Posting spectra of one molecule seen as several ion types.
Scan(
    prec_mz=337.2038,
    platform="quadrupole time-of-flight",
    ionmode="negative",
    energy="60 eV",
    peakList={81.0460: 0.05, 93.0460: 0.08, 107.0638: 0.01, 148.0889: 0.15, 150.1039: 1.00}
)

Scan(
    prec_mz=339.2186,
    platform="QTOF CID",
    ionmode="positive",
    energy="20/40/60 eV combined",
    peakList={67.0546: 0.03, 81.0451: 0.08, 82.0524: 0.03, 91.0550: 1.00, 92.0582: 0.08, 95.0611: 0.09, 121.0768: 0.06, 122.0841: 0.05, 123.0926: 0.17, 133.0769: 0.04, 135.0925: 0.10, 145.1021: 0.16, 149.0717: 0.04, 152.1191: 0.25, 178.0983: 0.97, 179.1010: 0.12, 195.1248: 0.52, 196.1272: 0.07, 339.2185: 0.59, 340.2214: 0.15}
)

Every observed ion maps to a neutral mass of 338.2111 from 337.2038 as [M-H]-; 338.2113 from 339.2186 as [M+H]+.
Formula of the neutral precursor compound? C20H26N4O. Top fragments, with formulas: from the [M-H]- precursor, 150.1039 C8H12N3-; 148.0889 C8H10N3-; 93.0460 C5H5N2-; 81.0460 C4H5N2-. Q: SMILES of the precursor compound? O=C(NC(c1ccccc1)C1CCC1)N1CCCC(c2ncc[nH]2)C1.
